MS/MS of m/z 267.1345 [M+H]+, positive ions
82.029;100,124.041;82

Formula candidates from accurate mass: C13H18N2O4 (+2.1 ppm), C10H19FN2O5 (-2.2 ppm), C14H14N6 (-2.9 ppm), C11H15FN6O (-7.2 ppm), C13H21ClF2O (+8.7 ppm); 17 CHNOPSFCl formulas within 10 ppm
Which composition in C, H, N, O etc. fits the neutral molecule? C13H18N2O4
Molecular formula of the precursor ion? C13H19N2O4+
Assign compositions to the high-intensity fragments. 124.041 C6H6NO2+; 82.029 C4H4NO+
Enter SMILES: C(CN(CC1CC1)C(=O)c1c(C)noc1C)C(=O)O
Instrument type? Bruker timsTOF Pro 2
Which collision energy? 40 eV
CCS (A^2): 158.3
